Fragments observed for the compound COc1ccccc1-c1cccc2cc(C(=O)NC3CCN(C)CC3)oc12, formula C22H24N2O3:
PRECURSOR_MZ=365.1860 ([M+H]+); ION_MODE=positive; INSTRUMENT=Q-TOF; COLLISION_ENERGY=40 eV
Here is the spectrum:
<pre>
70.0652 ... 14 C4H8N+;
96.0809 ... 5 C6H10N+;
98.0966 ... 100 C6H12N+;
167.0863 ... 4 C13H11+;
195.0810 ... 9 C14H11O+;
223.0750 ... 4 C15H11O2+;
251.0704 ... 18 C16H11O3+;
365.1852 ... 2 C22H25N2O3+
</pre>
CCS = 194.6
